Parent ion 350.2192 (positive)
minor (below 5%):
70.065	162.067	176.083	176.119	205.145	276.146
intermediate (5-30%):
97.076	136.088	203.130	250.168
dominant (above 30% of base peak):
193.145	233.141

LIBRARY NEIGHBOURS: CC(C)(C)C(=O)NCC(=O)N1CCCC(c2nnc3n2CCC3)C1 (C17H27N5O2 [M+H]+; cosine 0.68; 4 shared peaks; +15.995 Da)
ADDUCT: [M+H]+
CANDIDATE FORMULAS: C17H27N5O3 (+1.5 ppm), C14H28FN5O4 (-1.7 ppm), C11H28N9O2P (+4.5 ppm); 19 CHNOPSFCl formulas within 10 ppm
FORMULA: C17H27N5O3
FRAGMENTS: 233.141 C12H17N4O+; 193.145 C10H17N4+; 136.088 C7H10N3+
SMILES: C(NC(=O)OC(C)(C)C)C(=O)Nc1ccc(N2CCN(C)CC2)cn1
NAME: tert-butyl N-({[5-(4-methylpiperazin-1-yl)pyridin-2-yl]carbamoyl}methyl)carbamate
INSTRUMENT: Bruker timsTOF Pro 2
COLLISION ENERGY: 40 eV
CCS: 194.4
